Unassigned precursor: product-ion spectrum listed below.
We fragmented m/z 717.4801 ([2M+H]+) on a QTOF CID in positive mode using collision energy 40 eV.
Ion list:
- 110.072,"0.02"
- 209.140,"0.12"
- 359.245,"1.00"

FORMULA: C20H30N4O2
SMILES: COC1CC(c2nnc3n2CCC3)N(C(=O)C=C2CCC(C)(C)CC2)C1
